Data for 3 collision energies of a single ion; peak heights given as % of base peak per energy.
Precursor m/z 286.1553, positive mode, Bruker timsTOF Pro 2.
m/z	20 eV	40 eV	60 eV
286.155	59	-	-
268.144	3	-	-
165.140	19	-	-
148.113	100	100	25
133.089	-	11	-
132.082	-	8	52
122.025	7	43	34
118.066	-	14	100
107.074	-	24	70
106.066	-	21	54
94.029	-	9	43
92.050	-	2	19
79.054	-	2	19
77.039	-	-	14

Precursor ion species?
[M+H]+
Write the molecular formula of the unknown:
C16H19N3O2
Candidate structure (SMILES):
Cc1cccnc1C(NC(=O)c1ccc(O)nc1)C(C)C
Name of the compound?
6-hydroxy-N-[2-methyl-1-(3-methylpyridin-2-yl)propyl]pyridine-3-carboxamide
